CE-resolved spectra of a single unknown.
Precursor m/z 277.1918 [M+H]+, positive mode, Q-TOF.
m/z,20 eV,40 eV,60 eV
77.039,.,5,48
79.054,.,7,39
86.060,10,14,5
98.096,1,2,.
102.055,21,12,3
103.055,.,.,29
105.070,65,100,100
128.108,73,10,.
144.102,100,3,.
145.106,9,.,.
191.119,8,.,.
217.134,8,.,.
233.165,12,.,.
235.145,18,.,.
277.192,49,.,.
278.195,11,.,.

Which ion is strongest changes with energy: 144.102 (C7H14NO2+) at the low end, 105.070 (C8H9+) at the high end.
Question: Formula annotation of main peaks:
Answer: 235.145 C13H19N2O2+, 233.165 C14H21N2O+, 144.102 C7H14NO2+, 128.108 C7H14NO+, 105.070 C8H9+, 103.055 C8H7+, 86.060 C4H8NO+, 79.054 C6H7+
Question: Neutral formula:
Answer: C16H24N2O2
Question: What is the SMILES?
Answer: Cc1cccc(CNC(=O)CN(C(C)C)C2COC2)c1
